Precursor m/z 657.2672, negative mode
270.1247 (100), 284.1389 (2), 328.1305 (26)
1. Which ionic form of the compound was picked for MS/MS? [2M-H]-
2. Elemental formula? C17H19N3O4
3. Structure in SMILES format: O=C(O)COc1ccc(C(=O)NC2CCCC2n2cccn2)cc1
4. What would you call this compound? rac-2-(4-{[(1R,2S)-2-(1H-pyrazol-1-yl)cyclopentyl]carbamoyl}phenoxy)acetic acid
5. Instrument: Bruker timsTOF Pro 2
6. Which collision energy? 40 eV
7. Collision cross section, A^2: 244.0
